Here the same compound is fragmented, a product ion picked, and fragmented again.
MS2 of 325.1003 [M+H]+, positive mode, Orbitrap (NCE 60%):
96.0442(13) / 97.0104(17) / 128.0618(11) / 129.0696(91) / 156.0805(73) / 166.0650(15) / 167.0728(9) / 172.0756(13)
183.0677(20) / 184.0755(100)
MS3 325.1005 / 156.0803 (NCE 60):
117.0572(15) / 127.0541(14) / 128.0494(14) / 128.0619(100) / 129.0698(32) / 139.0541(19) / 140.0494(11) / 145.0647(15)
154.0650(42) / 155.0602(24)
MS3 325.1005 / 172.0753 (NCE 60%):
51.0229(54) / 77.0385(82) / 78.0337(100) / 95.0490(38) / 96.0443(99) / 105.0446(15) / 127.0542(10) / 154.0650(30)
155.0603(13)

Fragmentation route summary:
C18H17N2O2S+, minus C7H7NO2S gives C11H10N+
C18H17N2O2S+, minus C7H7NOS gives C11H10NO+
Determine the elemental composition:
C18H16N2O2S
Identify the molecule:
N-[(2-PHENOXYPYRIDIN-3-YL)METHYL]-2-(THIOPHEN-3-YL)ACETAMIDE
Connectivity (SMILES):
O=C(Cc1ccsc1)NCc1cccnc1Oc1ccccc1
